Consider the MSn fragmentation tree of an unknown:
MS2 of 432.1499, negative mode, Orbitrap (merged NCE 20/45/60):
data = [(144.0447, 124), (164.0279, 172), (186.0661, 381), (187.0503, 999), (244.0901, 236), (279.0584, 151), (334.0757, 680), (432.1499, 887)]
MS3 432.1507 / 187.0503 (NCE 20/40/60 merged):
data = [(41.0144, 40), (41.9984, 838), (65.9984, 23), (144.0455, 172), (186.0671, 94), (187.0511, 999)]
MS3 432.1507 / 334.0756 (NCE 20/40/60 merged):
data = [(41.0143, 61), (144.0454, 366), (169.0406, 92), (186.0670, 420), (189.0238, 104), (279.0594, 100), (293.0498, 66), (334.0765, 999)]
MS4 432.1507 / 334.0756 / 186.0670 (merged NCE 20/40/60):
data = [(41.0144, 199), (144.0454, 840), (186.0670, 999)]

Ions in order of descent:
C23H22N5O2S-, minus C6H10O gives C17H12N5OS-
Question: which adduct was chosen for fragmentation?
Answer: [M-H]-
Question: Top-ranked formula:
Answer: C23H23N5O2S
Question: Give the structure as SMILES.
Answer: CC(C)(C)CC(=O)Nc1cc(-c2cccs2)nn1-c1nc(=O)cc(-c2ccccc2)[nH]1
